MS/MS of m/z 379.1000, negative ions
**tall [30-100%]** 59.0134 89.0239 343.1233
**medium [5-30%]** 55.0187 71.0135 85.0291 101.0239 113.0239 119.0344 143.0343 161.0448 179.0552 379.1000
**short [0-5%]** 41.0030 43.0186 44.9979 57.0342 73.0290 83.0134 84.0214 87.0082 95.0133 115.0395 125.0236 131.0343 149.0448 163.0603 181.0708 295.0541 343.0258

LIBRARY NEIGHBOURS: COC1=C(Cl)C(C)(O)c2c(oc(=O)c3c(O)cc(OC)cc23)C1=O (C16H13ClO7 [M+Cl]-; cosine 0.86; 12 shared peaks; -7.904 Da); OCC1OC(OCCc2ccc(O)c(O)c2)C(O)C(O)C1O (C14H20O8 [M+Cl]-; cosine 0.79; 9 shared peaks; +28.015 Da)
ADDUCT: [M+Cl]-
CANDIDATE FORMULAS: C18H26Cl2O2 (-1.1 ppm), C25H16N2 (-2.2 ppm), C12H23F3N4S2 (-3.0 ppm), C12H24O11 (-3.7 ppm), C18H21N2O3P (+4.7 ppm); 33 CHNOPSFCl formulas within 5 ppm
FORMULA: C12H24O11
FRAGMENTS: 343.1233 C12H23O11-; 179.0552 C6H11O6-; 119.0344 C4H7O4-; 89.0239 C3H5O3-; 59.0134 C2H3O2-
DIAGNOSTIC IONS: 113.0239 = hexuronic-acid or hexose ring fragment, 59.0134 = acetate or sugar cross-ring ion
CLASS: Fatty acyl glycosides
NP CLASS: Carbohydrates; Saccharides; Disaccharides
SMILES: OCC(O)C(O)C(OC1OC(CO)C(O)C(O)C1O)C(O)CO
REPORTED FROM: Helianthus annuus
INSTRUMENT: Orbitrap ID-X, MSn scans merged into one pseudo-MS2
COLLISION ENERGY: NCE 20/30/40/60 merged
